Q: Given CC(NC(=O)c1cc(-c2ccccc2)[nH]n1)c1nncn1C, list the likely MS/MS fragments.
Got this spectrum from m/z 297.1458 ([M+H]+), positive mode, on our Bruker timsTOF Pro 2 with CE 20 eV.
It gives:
strong (> 30 %):
171.056 214.098 297.146
medium (5–30 %):
84.056 110.072 127.098
weak (≤ 5 %):
254.102 280.121
CCS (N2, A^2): 174.3
